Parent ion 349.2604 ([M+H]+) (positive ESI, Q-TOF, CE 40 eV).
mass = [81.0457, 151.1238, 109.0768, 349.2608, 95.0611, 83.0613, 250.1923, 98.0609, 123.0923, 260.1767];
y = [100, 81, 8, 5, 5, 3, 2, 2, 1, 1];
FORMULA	C19H32N4O2
SMILES	CCC(CC)n1ccc(CN2CCCC(O)(C(=O)N3CCCC3)C2)n1
NAME	1-{[1-(pentan-3-yl)-1H-pyrazol-3-yl]methyl}-3-(pyrrolidine-1-carbonyl)piperidin-3-ol
